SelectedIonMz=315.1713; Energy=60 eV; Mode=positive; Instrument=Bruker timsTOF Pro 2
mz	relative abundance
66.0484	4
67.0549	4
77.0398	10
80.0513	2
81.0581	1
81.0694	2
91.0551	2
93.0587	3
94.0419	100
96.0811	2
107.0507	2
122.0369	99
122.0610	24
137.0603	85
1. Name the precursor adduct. [M+H]+
2. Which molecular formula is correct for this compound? C18H22N2O3
3. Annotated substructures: amide, phenol, methoxy, benzene ring
4. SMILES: c1c(CN(C(=O)c2[nH]c(C)cc2C)C2CC2)ccc(O)c1OC
5. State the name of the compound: N-cyclopropyl-N-[(4-hydroxy-3-methoxyphenyl)methyl]-3,5-dimethyl-1H-pyrrole-2-carboxamide
